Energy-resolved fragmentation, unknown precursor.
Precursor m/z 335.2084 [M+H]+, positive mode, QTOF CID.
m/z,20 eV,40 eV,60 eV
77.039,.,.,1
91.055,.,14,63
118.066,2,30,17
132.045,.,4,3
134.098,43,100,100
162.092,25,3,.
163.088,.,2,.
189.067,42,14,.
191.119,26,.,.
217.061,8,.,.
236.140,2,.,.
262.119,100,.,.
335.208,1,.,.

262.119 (C13H16N3O3+) is most intense at low collision energy but is overtaken by 134.098 (C9H12N+) at high collision energy.
- Product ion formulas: 262.119 C13H16N3O3+; 191.119 C11H15N2O+; 189.067 C10H9N2O2+; 162.092 C10H12NO+; 134.098 C9H12N+; 118.066 C8H8N+; 91.055 C7H7+
- Best-fit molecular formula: C17H26N4O3
- Annotation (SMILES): CC(C)CNC(=O)NC(=O)CNC(C(=O)N(C)C)c1ccccc1
